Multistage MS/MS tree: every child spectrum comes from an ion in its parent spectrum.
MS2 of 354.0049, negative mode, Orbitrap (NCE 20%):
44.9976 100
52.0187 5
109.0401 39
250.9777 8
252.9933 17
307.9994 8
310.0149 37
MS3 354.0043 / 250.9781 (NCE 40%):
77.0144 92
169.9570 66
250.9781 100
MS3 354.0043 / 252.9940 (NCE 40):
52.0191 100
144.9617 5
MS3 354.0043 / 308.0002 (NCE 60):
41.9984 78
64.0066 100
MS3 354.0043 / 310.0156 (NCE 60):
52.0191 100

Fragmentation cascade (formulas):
C14H10Cl2N3O4-, minus C3H5NO3 gives C11H5Cl2N2O-
C14H10Cl2N3O4-, minus C3H3NO3 gives C11H7Cl2N2O-
C14H10Cl2N3O4-, minus CH2O2 gives C13H8Cl2N3O2-
C14H10Cl2N3O4-, minus CO2 gives C13H10Cl2N3O2-
Anyone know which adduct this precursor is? [M+HCOO]-. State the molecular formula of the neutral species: C13H9Cl2N3O2. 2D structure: O=c1c(C#N)cn(Cc2ccc(Cl)c(Cl)c2)c(=O)n1C.
